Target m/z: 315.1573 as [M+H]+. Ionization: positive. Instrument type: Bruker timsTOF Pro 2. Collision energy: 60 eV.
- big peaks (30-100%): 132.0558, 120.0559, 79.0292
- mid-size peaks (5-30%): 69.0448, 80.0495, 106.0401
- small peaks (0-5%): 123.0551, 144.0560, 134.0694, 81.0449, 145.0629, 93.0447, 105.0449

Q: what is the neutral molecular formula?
C15H18N6O2
functional_groups:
methoxy; tertiary amine; pyrrolidine; imidazole; pyrimidine
Compound:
5-[(2R,4R)-1-({imidazo[1,2-a]pyrimidin-3-yl}methyl)-4-methoxypyrrolidin-2-yl]-3-methyl-1,2,4-oxadiazole
Structure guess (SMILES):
COC1CC(c2nc(C)no2)N(Cc2cnc3ncccn23)C1
